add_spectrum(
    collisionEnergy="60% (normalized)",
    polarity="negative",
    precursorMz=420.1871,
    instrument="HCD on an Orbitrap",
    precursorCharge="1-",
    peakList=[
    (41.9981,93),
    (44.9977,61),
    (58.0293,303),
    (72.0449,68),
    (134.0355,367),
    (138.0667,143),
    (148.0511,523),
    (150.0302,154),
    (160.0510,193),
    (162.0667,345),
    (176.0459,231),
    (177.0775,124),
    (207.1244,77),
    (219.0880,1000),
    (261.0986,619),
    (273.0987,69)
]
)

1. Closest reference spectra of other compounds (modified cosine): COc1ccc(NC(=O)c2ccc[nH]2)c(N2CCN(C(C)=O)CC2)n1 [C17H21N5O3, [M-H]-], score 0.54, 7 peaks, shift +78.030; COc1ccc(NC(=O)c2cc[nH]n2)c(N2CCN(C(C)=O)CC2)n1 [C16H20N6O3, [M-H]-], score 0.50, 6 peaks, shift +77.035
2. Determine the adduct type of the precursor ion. [M+HCOO]-
3. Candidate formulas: C20H32Cl2FN (-1.8 ppm), C16H33ClF2NO2P (-4.4 ppm), C18H25N5O4 (-4.7 ppm); 30 CHNOPSFCl formulas within 5 ppm
4. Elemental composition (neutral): C18H25N5O4
5. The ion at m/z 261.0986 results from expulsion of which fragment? C7H13NO3
6. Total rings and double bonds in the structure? 9
7. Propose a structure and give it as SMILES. COc1ccc(NC(=O)C2CCNC(=O)C2)c(N2CCN(C(C)=O)CC2)n1
